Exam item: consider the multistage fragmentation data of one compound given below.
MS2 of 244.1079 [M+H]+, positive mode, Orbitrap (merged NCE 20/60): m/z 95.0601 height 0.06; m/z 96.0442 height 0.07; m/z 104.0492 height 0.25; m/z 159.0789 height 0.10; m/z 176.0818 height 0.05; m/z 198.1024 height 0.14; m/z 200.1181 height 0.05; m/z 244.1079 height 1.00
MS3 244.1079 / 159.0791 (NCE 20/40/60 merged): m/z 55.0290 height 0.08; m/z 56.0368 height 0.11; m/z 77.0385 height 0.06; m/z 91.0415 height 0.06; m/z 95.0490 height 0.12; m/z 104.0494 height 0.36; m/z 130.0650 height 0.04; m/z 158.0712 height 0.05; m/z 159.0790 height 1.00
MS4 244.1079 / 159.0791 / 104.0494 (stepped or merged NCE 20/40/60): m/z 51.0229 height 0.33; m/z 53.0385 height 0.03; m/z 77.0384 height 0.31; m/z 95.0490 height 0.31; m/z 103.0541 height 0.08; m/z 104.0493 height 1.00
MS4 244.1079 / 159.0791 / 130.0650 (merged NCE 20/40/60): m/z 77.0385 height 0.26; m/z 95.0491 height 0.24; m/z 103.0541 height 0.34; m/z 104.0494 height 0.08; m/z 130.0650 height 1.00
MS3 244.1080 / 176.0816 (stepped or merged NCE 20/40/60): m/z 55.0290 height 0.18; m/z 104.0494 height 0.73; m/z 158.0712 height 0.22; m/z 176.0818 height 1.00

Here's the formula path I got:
C13H14N3O2+, minus C4H5O2 gives C9H9N3+, minus HN2 gives C9H8N+
{"formula": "C13H13N3O2", "smiles": "O=C(O)C1CCc2nnc(-c3ccccc3)n2C1", "name": "3-phenyl-5H,6H,7H,8H-[1,2,4]triazolo[4,3-a]pyridine-6-carboxylic acid"}
